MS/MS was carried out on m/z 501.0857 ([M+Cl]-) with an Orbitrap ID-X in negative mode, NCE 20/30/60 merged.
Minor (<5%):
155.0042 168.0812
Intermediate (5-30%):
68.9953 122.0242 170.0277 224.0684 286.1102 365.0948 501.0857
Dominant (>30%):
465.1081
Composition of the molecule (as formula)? C22H21F3N2O4S. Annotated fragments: 465.1081 C22H20F3N2O4S-; 170.0277 C7H8NO2S-; 168.0812 C12H10N-; 68.9953 CF3-. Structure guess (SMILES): Cc1c(C(=O)Nc2ccc(S(C)(=O)=O)cc2)cn(CCO)c1-c1ccccc1C(F)(F)F. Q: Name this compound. Esaxerenone.
